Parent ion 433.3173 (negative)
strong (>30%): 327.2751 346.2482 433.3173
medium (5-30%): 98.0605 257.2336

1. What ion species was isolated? [M-H]-
2. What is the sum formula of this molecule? C24H42N4O3
3. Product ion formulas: 327.2751 C17H35N4O2-; 257.2336 C13H29N4O-; 98.0605 C5H8NO-
4. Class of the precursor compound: Carboxylic acids and derivatives / Amino acids, peptides, and analogues
5. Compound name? Philanthotoxin-74
6. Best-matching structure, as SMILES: CCCC(=O)NC(Cc1ccc(O)cc1)C(=O)NCCCCCCCNCCCCN
7. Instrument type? Orbitrap ID-X
8. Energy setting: 30% (normalized)
